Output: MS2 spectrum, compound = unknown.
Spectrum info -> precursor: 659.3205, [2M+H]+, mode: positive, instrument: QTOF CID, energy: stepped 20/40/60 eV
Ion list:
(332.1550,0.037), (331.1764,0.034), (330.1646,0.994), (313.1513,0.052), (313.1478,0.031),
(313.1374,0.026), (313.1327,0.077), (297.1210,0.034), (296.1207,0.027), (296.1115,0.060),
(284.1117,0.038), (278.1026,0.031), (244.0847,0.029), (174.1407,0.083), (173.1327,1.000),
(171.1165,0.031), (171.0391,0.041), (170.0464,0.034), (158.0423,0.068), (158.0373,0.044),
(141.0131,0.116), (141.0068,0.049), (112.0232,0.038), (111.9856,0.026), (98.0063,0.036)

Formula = C18H23N3OS
Smiles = C(=O)(c1csc(CN)n1)N1CCCCC1c1cccc(C)c1C
